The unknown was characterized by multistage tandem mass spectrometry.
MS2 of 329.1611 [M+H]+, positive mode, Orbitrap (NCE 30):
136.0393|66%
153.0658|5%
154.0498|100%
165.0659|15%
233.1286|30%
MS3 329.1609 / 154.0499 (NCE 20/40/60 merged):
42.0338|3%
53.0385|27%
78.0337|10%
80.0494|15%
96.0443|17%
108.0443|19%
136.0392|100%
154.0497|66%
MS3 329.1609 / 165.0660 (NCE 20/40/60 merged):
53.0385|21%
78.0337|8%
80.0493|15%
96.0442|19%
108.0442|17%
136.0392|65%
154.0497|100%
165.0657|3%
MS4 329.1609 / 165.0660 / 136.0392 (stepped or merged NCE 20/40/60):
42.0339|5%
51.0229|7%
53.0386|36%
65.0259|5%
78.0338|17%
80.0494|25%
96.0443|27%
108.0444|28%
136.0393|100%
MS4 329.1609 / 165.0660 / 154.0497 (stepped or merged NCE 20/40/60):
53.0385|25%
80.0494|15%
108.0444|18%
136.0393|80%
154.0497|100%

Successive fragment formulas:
C17H21N4O3+, minus C9H12N2O gives C8H9N2O2+, minus CH3N gives C7H6NO2+
Question: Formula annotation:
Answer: C17H20N4O3
Question: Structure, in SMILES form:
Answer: Cn1cccc(C(=O)N2CCC(COc3ncccn3)CC2)c1=O
